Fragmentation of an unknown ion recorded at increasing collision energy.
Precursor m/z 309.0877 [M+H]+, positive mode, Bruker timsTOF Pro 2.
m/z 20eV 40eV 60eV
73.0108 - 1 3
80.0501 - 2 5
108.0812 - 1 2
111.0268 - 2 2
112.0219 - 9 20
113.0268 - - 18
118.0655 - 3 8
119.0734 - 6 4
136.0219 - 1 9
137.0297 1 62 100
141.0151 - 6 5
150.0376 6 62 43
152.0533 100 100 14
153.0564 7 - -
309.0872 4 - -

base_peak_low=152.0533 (C8H10NS+); base_peak_high=137.0297 (C7H7NS+)
Top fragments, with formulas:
152.0533 C8H10NS+, 150.0376 C8H8NS+, 137.0297 C7H7NS+, 112.0219 C5H6NS+
Identify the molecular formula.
C15H14F2N2OS
SMILES:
Cc1csc(C(NC(=O)c2cccc(F)c2F)C2CC2)n1
